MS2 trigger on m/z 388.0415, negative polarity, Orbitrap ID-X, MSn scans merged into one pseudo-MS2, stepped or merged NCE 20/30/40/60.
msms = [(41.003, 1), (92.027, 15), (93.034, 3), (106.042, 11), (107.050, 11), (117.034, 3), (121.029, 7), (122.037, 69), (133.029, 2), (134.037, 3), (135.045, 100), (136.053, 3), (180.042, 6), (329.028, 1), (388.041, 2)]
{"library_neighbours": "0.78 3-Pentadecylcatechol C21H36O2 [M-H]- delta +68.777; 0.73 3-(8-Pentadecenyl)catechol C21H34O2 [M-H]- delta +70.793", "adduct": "[M-H]-", "formula": "C19H16ClNO4S", "fragments": "135.045 C8H7O2-, 121.029 C7H5O2-, 107.050 C7H7O-", "smiles": "Cc1cc(OCc2nc(-c3ccccc3Cl)cs2)ccc1OCC(=O)O"}
